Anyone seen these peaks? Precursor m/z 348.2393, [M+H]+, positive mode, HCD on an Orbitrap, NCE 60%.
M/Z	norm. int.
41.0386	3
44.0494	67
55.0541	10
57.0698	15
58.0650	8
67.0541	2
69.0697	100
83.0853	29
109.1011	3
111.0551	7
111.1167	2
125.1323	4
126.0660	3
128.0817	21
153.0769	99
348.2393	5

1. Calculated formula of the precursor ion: C18H30N5O2+
2. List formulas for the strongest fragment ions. 153.0769 C6H9N4O+, 83.0853 C6H11+, 69.0697 C5H9+, 57.0698 C4H9+, 44.0494 C2H6N+
3. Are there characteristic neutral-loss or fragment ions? 57.0698 = butyl cation
4. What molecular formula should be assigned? C18H29N5O2
5. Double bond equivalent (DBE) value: 7
6. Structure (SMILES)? CN(Cc1nnc2n1CCN(C)C2=O)C(=O)CC1CCC(C)(C)CC1
